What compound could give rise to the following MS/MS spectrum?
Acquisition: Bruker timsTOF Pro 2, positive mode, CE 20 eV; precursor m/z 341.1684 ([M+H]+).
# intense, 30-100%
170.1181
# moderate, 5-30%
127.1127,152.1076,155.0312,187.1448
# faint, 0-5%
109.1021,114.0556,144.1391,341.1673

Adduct [M+H]+ -> M = 341.1684 - 1.0073 = 340.1611 Da
45 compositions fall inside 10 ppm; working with C17H22F2N2O3 (+3.7 ppm; RDBE 7).
Taking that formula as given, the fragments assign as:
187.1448 C9H19N2O2+, loss of C8H4F2O
170.1181 C9H16NO2+, loss of C8H7F2NO
155.0312 C8H5F2O+, loss of C9H18N2O2
127.1127 C8H15O+, loss of C9H8F2N2O2
109.1021 C8H13+, loss of C9H10F2N2O3
Fragment-to-structure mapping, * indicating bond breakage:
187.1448 *NC(=O)NCCCC1CCCCO1
170.1181 *C(=O)NCCCC1CCCCO1
155.0312 *C1COc2cc(F)cc(F)c21
127.1127 *CCCC1CCCCO1
Confirmed: O=C(NCCCC1CCCCO1)NC1COc2cc(F)cc(F)c21 (C17H22F2N2O3).
